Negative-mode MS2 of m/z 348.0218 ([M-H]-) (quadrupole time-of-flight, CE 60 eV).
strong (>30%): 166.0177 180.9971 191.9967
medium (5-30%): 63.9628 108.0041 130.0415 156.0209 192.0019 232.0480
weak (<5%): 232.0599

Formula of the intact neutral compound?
C15H12ClN3O3S
How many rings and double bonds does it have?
11
What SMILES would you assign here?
CS(=O)(=O)c1ccccc1C(=O)Nc1nc2ccc(Cl)cc2[nH]1
